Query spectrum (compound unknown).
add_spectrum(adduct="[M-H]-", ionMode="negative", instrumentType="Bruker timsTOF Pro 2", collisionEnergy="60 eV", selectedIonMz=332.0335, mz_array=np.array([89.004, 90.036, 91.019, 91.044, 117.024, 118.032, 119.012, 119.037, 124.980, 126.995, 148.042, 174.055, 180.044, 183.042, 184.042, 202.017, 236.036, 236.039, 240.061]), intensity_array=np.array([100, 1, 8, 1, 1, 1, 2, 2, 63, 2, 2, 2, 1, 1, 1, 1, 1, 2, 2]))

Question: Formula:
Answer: C16H12ClNO5
Question: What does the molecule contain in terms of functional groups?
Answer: ester, amide, methoxy, benzene ring, aryl chloride
Question: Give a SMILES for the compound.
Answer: COC(=O)c1cccc(NC(=O)c2cc(Cl)c3c(c2)OCO3)c1
Question: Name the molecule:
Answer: methyl 3-(7-chloro-1,3-dioxaindane-5-amido)benzoate
